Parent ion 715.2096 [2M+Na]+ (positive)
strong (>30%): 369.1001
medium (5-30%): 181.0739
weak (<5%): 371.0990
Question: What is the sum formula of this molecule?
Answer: C16H18N4O3S
Question: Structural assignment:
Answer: Cc1cccc(-n2ccnc2S(=O)(=O)Cc2noc(C(C)C)n2)c1
Question: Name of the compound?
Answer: 3-({[1-(3-methylphenyl)-1H-imidazol-2-yl]sulfonyl}methyl)-5-(propan-2-yl)-1,2,4-oxadiazole
Question: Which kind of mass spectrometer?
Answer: Bruker timsTOF Pro 2
Question: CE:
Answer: 20/40/60 eV combined
Question: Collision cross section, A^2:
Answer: 258.0
